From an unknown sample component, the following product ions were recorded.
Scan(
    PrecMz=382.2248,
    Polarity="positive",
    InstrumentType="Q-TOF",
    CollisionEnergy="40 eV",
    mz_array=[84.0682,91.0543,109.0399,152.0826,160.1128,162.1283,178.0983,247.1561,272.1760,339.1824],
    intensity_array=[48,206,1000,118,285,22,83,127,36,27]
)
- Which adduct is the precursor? [M+H]+
- Precursor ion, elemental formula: C21H28N5O2+
- Fragment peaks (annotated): 160.1128 C11H14N+, 109.0399 C5H5N2O+, 91.0543 C7H7+
- Determine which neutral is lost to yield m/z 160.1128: C10H14N4O2
- Peaks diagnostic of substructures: 91.0543 = benzyl/tropylium
- Formula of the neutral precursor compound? C21H27N5O2
- Rings/DBs: 11
- Which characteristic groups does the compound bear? amide, lactam, tertiary amine, benzene ring, piperazine, pyrazole
- Assigned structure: Cn1cc(C(=O)N2CCN(C3CCCN(Cc4ccccc4)C3=O)CC2)cn1
